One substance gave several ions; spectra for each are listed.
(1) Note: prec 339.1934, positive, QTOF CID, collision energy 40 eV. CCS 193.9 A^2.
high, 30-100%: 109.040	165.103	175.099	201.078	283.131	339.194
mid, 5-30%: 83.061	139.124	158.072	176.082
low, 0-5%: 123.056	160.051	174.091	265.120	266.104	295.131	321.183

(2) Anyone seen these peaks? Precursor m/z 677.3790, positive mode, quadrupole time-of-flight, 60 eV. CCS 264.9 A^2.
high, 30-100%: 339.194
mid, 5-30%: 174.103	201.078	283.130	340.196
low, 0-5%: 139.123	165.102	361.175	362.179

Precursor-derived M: 338.1861 from 339.1934 as [M+H]+; 338.1859 from 677.3790 as [2M+H]+.
- Formula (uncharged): C18H22N6O
- Identify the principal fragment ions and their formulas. from the [M+H]+ precursor, 283.131 C14H15N6O+, 201.078 C10H9N4O+, 175.099 C9H11N4+, 165.103 C9H13N2O+, 109.040 C5H5N2O+
- Output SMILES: Cc1c(C(=O)Nc2cccc(-c3nncn3C)c2)cnn1CC(C)C
